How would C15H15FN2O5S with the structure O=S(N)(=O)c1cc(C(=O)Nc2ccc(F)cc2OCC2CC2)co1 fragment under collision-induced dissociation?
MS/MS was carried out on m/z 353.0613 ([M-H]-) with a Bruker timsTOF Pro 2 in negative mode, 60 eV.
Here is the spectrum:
mass/charge = 79.9814, 105.0217, 125.0281, 125.0322, 133.0345, 136.0225, 152.0150, 162.0332
RelativeIntensity = 43, 66, 647, 97, 57, 50, 999, 37
assignment = H2NO2S-, C6H3NO-, -, -, -, -, C7H3FNO2-, -
CCS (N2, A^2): 186.8
